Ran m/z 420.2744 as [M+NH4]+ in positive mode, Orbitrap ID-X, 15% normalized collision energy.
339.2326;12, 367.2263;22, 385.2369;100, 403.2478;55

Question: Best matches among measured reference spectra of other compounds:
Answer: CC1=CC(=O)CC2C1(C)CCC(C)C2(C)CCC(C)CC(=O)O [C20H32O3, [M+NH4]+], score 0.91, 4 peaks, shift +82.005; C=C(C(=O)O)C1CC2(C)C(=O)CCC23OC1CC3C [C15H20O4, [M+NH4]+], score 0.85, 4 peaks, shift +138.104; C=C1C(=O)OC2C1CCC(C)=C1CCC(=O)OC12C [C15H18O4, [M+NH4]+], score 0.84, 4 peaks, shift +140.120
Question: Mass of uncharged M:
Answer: 402.2406
Question: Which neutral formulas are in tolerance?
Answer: C24H34O5 (-0.1 ppm), C18H27FN10 (+0.4 ppm), C13H36ClN8O2P (+4.6 ppm); 29 CHNOPSFCl formulas within 5 ppm
Question: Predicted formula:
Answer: C24H34O5
Question: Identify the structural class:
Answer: Bile acids, alcohols and derivatives
Question: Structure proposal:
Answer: CC(CCC(=O)O)C1CCC2C3C(=O)CC4CC(=O)CCC4(C)C3CC(=O)C12C
Question: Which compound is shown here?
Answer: dehydrocholic acid
